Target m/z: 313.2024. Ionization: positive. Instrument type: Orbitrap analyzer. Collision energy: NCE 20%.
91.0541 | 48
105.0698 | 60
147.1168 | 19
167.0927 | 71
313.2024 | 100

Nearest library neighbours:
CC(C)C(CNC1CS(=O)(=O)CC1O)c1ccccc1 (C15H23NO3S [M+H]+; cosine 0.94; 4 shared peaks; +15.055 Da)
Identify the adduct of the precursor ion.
[M+H]+
Computed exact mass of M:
312.1950
Formula:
C18H24N4O
Which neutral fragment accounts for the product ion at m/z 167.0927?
C11H14
Report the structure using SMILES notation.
CC(C)CC(NC(=O)C1CCn2ncnc2C1)c1ccccc1
